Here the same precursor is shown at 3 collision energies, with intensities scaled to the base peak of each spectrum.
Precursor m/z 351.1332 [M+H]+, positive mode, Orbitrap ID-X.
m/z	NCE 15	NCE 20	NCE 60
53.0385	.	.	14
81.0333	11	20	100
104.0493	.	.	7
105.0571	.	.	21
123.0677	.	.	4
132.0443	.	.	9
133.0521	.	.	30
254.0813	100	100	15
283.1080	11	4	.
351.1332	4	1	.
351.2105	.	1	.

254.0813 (C15H12NO3+) rules the low-energy spectrum, and 81.0333 (C5H5O+) rules the high-energy one.
Determine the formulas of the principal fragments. 283.1080 C16H15N2O3+; 254.0813 C15H12NO3+; 133.0521 C8H7NO+; 105.0571 C7H7N+; 81.0333 C5H5O+; 53.0385 C4H5+. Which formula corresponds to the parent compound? C20H18N2O4. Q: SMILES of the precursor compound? O=C(COc1ccccc1)Nc1cccc(C(=O)NCc2ccco2)c1.
